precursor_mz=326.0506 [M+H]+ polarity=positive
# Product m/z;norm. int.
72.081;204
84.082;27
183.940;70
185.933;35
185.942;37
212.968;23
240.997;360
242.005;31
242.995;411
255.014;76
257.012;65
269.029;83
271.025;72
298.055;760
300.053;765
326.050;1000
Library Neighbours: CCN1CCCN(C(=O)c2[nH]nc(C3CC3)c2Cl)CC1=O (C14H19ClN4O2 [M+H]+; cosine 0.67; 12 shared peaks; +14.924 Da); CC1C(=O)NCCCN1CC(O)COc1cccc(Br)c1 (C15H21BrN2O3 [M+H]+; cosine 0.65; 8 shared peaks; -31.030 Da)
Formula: C13H16BrN3O2
Fragments: 298.055 C12H17BrN3O+, 269.029 C11H14BrN2O+, 255.014 C10H12BrN2O+, 240.997 C9H10BrN2O+, 72.081 C4H10N+
Smiles: CCN1CCCN(C(=O)c2ncccc2Br)CC1=O
Name: 4-(3-bromopyridine-2-carbonyl)-1-ethyl-1,4-diazepan-2-one
Instrument: Bruker timsTOF Pro 2
Collision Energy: 20 eV
Ccs: 159.0
